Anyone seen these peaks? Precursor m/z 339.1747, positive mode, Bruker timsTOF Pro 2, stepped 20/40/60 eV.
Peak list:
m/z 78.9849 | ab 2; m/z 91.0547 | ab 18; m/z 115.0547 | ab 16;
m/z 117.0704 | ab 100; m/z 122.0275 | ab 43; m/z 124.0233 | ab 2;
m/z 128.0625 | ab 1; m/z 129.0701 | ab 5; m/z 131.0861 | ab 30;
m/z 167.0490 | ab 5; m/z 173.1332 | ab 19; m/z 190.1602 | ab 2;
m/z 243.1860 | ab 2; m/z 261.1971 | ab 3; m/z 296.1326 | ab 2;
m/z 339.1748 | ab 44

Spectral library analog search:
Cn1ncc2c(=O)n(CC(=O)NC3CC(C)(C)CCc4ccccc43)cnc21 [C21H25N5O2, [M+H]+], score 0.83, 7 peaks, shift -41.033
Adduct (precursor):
[M+H]+
So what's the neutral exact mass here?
338.1664
Formula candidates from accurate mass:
C15H31O4PS (-1.9 ppm), C17H26N2O3S (+3.0 ppm), C20H22F4 (+4.9 ppm), C11H27N6O2PS (+6.0 ppm); 42 CHNOPSFCl formulas within 10 ppm
MolecularFormula:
C17H26N2O3S
Precursor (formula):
C17H27N2O3S+
Annotate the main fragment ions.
131.0861 C10H11+; 122.0275 C3H8NO2S+; 117.0704 C9H9+
What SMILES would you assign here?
CC(C)C1CC(CNC(=O)CN(C)S(C)(=O)=O)c2ccccc21
